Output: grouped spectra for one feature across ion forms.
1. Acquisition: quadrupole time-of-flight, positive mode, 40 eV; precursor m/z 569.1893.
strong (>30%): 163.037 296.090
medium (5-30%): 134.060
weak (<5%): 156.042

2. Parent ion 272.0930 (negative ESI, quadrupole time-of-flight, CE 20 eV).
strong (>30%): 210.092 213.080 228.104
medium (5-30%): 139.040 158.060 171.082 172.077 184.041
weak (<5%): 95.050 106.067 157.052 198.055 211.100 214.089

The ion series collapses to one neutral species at 273.1000 from 569.1893 as [2M+Na]+; 273.1003 from 272.0930 as [M-H]-.
Q: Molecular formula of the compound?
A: C15H15NO4
Q: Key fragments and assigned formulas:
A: from the [2M+Na]+ precursor, 296.090 C15H15NNaO4+; 156.042 C8H7NNaO+; 134.060 C8H8NO+
Q: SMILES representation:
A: CCc1ccc(C(=O)N(C)c2ccccc2C(=O)O)o1
Q: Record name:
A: 2-(N-methyl-5-ethylfuran-2-amido)benzoic acid
